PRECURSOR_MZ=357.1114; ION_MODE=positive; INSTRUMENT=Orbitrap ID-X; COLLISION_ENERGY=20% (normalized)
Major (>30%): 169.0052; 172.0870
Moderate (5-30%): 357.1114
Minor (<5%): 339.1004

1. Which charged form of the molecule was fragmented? [M+H]+
2. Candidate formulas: C18H17ClN4O2 (+0.3 ppm), C17H17N4O3P (+0.8 ppm), C14H22ClFO7 (+0.9 ppm), C15H17F5O4 (-1.6 ppm), C10H15F3N6O5 (-4.2 ppm); 56 CHNOPSFCl formulas within 5 ppm
3. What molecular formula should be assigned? C18H17ClN4O2
4. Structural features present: amide; methoxy; benzene ring; aryl chloride
5. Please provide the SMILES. COc1cc(Cl)cc(C(=O)NCCc2cnn(-c3ccccc3)n2)c1
